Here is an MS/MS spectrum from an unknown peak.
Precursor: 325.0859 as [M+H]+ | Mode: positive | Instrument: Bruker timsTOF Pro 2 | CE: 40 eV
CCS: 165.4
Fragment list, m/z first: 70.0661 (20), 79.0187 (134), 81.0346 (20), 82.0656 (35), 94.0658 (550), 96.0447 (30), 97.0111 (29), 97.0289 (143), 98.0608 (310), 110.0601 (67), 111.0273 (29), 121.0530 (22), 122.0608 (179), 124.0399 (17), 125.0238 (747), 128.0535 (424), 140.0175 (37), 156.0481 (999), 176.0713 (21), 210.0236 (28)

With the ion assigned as [M+H]+, the free molecule has mass 325.0859 - 1.0073 = 324.0786.
87 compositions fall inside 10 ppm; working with C14H16N2O5S (+1.9 ppm; RDBE 8).
Working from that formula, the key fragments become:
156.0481 C7H10NOS+, loss of C7H7NO4
128.0535 C6H10NS+, loss of C8H7NO5
125.0238 C6H5O3+, loss of C8H12N2O2S
122.0608 C7H8NO+, loss of C7H9NO4S
110.0601 C6H8NO+, loss of C8H9NO4S
98.0608 C5H8NO+, loss of C9H9NO4S
97.0289 C5H5O2+, loss of C9H12N2O3S
94.0658 C6H8N+, loss of C8H9NO5S
79.0187 C5H3O+, loss of C9H14N2O4S
Fragment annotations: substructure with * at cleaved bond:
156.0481 *C1CSC2(C)CCC(=O)N12
125.0238 *Cc1ccc(C(=O)O)o1
98.0608 *N1C(=O)CCC1(*)C
97.0289 *C(=O)c1ccc(*)o1
This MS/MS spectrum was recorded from CC12CCC(=O)N1C(C(=O)NCc1ccc(C(=O)O)o1)CS2, which has the formula C14H16N2O5S.
